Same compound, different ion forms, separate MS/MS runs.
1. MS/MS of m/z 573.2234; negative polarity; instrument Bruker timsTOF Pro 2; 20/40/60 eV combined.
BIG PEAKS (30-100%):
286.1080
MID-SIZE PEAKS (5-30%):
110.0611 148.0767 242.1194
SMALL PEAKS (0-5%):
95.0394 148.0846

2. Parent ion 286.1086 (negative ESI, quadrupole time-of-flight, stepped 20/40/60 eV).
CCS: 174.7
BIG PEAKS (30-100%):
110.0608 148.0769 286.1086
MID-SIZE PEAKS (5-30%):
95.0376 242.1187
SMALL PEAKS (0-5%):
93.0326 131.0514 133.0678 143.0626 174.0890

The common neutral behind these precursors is 287.1153 from 573.2234 as [2M-H]-; 287.1159 from 286.1086 as [M-H]-.
FORMULA	C16H17NO4
FRAGMENTS	from the [2M-H]- precursor, 286.1080 C16H16NO4-, 242.1194 C15H16NO2-, 148.0767 C9H10NO-, 110.0611 C6H8NO-
SMILES	CC(NC(=O)CCc1ccc(C(=O)O)cc1)c1ccco1
NAME	4-(2-{[1-(furan-2-yl)ethyl]carbamoyl}ethyl)benzoic acid
